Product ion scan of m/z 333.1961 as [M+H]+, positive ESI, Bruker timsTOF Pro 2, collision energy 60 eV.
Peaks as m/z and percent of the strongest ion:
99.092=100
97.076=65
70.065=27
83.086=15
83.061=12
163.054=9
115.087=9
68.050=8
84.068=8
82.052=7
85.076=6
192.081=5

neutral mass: 332.1882
precursor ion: C14H29N4O3S+
fragments: 99.092 C5H11N2+; 97.076 C5H9N2+; 70.065 C4H8N+
formula: C14H28N4O3S
rdbe: 3
groups: amide, tertiary amine, sulfonamide, piperazine
smiles: CN(C1CCCCC1)S(=O)(=O)N1CCN(CCC(N)=O)CC1
